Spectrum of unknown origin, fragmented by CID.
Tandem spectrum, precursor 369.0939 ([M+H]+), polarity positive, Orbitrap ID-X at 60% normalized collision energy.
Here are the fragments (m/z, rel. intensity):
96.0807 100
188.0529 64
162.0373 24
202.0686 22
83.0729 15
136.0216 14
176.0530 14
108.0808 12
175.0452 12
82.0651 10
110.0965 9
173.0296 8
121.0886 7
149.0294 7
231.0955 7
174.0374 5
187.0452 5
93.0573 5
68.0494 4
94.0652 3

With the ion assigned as [M+H]+, the free molecule has mass 369.0939 - 1.0073 = 368.0866.
75 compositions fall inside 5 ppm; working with C16H20N2O4S2 (+0.5 ppm; RDBE 8).
Working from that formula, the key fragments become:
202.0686 C12H12NS+, loss of C4H9NO4S
188.0529 C11H10NS+, loss of C5H11NO4S
162.0373 C9H8NS+, loss of C7H13NO4S
96.0807 C6H10N+, loss of C10H11NO4S2
83.0729 C5H9N+, loss of C11H12NO4S2
Rough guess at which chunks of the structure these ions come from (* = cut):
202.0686 *CCC(CC*)c1nc2ccccc2s1
96.0807 *CN1CCC(*)CC1
83.0729 *C1CCN(*)CC1
Everything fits OC(=O)CS(=O)(=O)CCN1CCC(c2nc3ccccc3s2)CC1, a C16H20N2O4S2 molecule.
